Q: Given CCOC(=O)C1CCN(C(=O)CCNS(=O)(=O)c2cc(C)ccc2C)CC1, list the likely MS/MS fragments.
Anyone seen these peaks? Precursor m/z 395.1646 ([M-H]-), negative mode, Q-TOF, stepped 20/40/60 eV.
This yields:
395.165 = 1000 [C19H27N2O5S-], 198.113 = 21 [C10H16NO3-], 184.044 = 120 [C8H10NO2S-], 152.072 = 932 [C8H10NO2-], 110.061 = 111 [C6H8NO-]
Collision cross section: 194.8
